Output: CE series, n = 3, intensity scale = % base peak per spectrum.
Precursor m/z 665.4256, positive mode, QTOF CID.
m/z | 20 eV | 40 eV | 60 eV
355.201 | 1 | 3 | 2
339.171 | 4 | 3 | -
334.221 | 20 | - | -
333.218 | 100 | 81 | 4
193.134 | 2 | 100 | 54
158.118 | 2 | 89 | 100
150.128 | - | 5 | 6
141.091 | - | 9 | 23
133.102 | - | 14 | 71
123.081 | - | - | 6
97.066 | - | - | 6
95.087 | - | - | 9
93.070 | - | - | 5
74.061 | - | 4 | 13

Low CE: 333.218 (C19H29N2O3+) most intense. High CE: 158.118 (C8H16NO2+) most intense.
{"adduct": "[2M+H]+", "fragments": "333.218 C19H29N2O3+, 193.134 C11H17N2O+, 158.118 C8H16NO2+, 141.091 C8H13O2+, 133.102 C10H13+, 74.061 C3H8NO+", "formula": "C19H28N2O3", "smiles": "Cc1cccc(C)c1CCNC(=O)NC1CCOC2(CCOC2)C1"}
